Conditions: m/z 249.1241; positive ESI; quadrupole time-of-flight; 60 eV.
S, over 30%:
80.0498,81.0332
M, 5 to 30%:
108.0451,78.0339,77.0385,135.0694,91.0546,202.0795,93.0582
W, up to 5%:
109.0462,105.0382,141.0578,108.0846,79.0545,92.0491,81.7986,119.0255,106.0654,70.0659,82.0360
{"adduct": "[M+H]+", "neutral_mass": "248.1161", "precursor_ion": "C13H17N2O3+", "fragments": "108.0451 C6H6NO+, 93.0582 C6H7N+, 92.0491 C6H6N+, 81.0332 C5H5O+, 80.0498 C5H6N+, 79.0545 C6H7+, 78.0339 C5H4N+, 77.0385 C6H5+", "formula": "C13H16N2O3", "rdbe": "7", "groups": "amide; morpholine", "smiles": "O=C(c1ocnc1C1CC1)N1CCOCC12CC2", "name": "4-(4-cyclopropyl-1,3-oxazole-5-carbonyl)-7-oxa-4-azaspiro[2.5]octane"}
